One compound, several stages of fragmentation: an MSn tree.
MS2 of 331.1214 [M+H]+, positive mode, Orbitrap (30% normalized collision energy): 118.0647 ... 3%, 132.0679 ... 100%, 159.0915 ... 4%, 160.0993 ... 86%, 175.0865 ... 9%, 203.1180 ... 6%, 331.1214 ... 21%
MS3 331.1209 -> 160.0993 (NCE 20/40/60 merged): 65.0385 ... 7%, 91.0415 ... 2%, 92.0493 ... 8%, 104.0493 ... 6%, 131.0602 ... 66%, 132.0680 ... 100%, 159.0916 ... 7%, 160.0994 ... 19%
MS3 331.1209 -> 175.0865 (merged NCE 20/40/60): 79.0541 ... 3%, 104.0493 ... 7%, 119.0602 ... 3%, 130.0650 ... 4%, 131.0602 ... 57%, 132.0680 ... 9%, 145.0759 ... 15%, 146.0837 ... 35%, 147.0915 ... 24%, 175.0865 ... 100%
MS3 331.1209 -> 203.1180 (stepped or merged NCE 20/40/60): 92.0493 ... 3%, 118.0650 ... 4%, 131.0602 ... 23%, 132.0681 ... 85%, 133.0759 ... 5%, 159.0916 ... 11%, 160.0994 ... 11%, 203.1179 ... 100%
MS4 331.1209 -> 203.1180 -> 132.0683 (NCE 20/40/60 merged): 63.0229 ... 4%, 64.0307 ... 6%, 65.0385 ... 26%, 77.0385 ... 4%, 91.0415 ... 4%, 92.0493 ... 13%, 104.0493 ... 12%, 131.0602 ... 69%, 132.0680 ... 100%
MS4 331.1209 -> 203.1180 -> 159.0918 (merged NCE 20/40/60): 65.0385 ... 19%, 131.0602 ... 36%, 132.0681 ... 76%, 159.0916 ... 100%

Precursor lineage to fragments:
C18H20ClN2O2+ -(C8H8ClO2)-> C10H12N2+
C18H20ClN2O2+ -(C8H9ClO)-> C10H11N2O+
C18H20ClN2O2+ -(C6H5ClO)-> C12H15N2O+ -(C4H7O)-> C8H8N2+
C18H20ClN2O2+ -(C6H5ClO)-> C12H15N2O+ -(C2H4O)-> C10H11N2+
Based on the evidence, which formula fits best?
C18H19ClN2O2
Structure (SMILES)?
CCOCCn1c(COc2ccc(Cl)cc2)nc2ccccc21
